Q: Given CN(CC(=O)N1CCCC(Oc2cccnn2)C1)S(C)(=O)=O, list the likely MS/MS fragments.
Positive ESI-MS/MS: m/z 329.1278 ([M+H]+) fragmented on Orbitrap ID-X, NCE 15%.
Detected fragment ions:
(84.081 5) (C5H10N+)
(122.027 6) (C3H8NO2S+)
(154.110 2) (C8H14N2O+)
(162.058 2)
(179.048 3) (C5H11N2O3S+)
(190.053 2) (C7H12NO3S+)
(233.095 100) (C9H17N2O3S+)
(329.127 4) (C13H21N4O4S+)
